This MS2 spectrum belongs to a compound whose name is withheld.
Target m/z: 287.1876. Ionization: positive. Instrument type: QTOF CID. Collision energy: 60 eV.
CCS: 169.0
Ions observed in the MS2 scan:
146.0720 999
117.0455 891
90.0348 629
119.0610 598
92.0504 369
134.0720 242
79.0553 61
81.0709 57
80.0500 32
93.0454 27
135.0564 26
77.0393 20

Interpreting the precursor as [M+H]+ gives M = 287.1876 - 1.0073, i.e. 286.1803 Da.
Mass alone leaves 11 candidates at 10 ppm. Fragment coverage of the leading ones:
C13H23FN4O2 -0.6 ppm, 14%
C14H27N2O2P -2.4 ppm, 46%
C16H22N4O +3.4 ppm, 100%
C13H26N4OS -8.4 ppm, 14%
C9H19FN10 +8.8 ppm, 52%
The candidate C16H22N4O wins on explained fragment intensity; error +3.4 ppm, RDBE 8.
Explained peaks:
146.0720 C8H8N3+, loss of C8H15NO
119.0610 C7H7N2+, loss of C9H16N2O
117.0455 C7H5N2+, loss of C9H18N2O
92.0504 C6H6N+, loss of C10H17N3O
90.0348 C6H4N+, loss of C10H19N3O
Pieces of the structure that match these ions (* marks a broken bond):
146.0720 *CNc1nc(C)ccc1C#N
119.0610 *c1nc(C)ccc1C#N
117.0455 *c1nc(C)ccc1C#N
92.0504 *c1ccc(C)nc1*
On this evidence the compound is 1-{[(3-cyano-6-methylpyridin-2-yl)amino]methyl}-N,N-dimethylcyclopentane-1-carboxamide (C16H22N4O), SMILES Cc1ccc(C#N)c(NCC2(C(=O)N(C)C)CCCC2)n1.
